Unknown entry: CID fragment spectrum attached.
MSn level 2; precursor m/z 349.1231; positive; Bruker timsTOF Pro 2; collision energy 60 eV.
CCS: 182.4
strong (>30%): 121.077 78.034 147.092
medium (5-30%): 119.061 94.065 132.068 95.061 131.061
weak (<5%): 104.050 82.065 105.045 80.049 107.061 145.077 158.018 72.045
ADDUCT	[M+H]+
NEUTRAL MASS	348.1153
PRECURSOR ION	C17H19ClFN4O+
FRAGMENTS	147.092 C9H11N2+, 132.068 C8H8N2+, 131.061 C8H7N2+, 119.061 C7H7N2+, 104.050 C7H6N+, 94.065 C6H8N+, 82.065 C5H8N+, 78.034 C5H4N+
FORMULA	C17H18ClFN4O
RDBE	10
GROUPS	amide; tertiary amine; aniline nitrogen; benzene ring; pyridine; piperazine; aryl fluoride
SMILES	O=C(CN1CCN(c2ccccn2)CC1)Nc1ccc(F)c(Cl)c1
